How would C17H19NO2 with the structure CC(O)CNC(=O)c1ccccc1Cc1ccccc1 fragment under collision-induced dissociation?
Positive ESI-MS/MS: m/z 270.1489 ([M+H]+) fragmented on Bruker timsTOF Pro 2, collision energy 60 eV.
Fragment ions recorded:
115.055 4
128.062 8
141.070 6
151.055 33
152.062 53
164.061 3
165.070 100
176.062 53
177.069 34
178.078 37
193.065 6
194.073 23
